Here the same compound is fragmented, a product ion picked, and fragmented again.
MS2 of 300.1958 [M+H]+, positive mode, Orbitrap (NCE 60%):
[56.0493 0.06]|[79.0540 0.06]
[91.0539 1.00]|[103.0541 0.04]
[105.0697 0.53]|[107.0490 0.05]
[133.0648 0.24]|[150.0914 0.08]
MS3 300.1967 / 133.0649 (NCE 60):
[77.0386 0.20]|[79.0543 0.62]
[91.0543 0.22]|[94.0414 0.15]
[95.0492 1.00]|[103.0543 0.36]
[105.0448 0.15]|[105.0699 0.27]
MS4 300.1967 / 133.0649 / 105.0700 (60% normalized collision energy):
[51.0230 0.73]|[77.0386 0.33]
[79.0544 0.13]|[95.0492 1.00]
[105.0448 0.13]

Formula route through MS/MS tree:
C19H26NO2+, minus C10H17NO gives C9H9O+, minus CO gives C8H9+
{"formula": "C19H25NO2", "class": "Benzenoids > Benzene and substituted derivatives > Phenylpropanes", "name": "Lopac-N-153", "smiles": "CC(CCc1ccccc1)NC(C)C(O)c1ccc(O)cc1"}
